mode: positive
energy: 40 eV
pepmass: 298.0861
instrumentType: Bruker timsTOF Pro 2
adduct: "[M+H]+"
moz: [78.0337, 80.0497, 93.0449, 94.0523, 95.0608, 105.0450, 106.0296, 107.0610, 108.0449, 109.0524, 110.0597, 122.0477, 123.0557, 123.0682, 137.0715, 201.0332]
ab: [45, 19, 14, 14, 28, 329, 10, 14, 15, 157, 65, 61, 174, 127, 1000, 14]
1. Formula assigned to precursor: C12H16N3O4S+
2. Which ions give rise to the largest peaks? 137.0715 C7H9N2O+; 123.0682 C7H9NO+; 123.0557 C6H7N2O+; 109.0524 C6H7NO+; 105.0450 C6H5N2+
3. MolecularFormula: C12H15N3O4S
4. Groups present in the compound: methoxy, sulfonamide, pyridine
5. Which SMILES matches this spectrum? COc1cc(CNS(=O)(=O)c2c(C)noc2C)ccn1
